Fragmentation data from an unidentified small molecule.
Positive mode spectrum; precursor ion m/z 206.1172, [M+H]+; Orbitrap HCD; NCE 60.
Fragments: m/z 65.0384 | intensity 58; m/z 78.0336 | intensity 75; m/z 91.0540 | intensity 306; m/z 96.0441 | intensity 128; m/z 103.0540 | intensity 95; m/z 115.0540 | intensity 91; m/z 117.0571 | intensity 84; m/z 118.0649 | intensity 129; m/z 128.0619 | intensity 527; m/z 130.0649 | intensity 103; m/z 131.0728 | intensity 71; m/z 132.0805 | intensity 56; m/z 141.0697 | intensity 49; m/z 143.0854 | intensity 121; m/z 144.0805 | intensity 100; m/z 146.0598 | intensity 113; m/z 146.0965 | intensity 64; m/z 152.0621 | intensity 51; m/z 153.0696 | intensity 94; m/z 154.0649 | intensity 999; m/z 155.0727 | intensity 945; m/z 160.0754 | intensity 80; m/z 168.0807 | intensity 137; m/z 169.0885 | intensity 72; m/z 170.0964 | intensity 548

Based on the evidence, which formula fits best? C12H15NO2
Which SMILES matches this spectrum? Cc1ccc(N2CCCC2)c(C(=O)O)c1
Known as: 5-methyl-2-(pyrrolidin-1-yl)benzoic acid
